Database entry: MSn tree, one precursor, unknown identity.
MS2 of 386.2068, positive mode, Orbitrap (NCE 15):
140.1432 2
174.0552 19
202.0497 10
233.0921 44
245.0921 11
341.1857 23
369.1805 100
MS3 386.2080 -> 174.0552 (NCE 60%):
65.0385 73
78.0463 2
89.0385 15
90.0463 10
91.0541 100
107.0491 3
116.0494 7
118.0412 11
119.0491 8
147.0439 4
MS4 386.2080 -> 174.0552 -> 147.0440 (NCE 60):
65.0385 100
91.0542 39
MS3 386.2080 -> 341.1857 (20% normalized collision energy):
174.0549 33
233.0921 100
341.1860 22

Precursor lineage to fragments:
C21H28N3O4+ -(C11H20N2O2)-> C10H8NO2+ -(CHN)-> C9H7O2+
C21H28N3O4+ -(CH3NO)-> C20H25N2O3+
Question: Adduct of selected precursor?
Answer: [M+H]+
Question: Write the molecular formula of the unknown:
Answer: C21H27N3O4
Question: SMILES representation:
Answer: Cc1ccc2c(c1)C(=O)N(CC(=O)N(CCC1CCCCC1)CC(N)=O)C2=O
